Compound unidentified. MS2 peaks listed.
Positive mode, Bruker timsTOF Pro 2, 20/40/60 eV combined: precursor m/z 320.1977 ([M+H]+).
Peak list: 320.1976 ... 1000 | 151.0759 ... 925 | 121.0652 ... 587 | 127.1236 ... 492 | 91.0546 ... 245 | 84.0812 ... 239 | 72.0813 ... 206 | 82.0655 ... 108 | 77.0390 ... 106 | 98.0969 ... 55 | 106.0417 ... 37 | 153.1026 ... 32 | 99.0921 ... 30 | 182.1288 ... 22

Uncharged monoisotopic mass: 319.1896. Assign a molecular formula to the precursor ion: C17H26N3O3+. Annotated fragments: 151.0759 C9H11O2+; 127.1236 C7H15N2+; 121.0652 C8H9O+. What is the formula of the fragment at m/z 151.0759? C9H11O2+. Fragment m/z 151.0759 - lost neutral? C8H15N3O. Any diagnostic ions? 121.0652 = methoxybenzyl; 91.0546 = benzyl/tropylium; 84.0812 = tetrahydropyridinium (piperidine type); 77.0390 = phenyl. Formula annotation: C17H25N3O3. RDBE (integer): 7. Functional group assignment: methoxy, tertiary amine, urea, benzene ring, piperidine. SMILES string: COc1ccc(CNC(=O)N2CCN3CCC2CC3)c(OC)c1. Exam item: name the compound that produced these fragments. N-[(2,4-dimethoxyphenyl)methyl]-1,4-diazabicyclo[3.2.2]nonane-4-carboxamide.
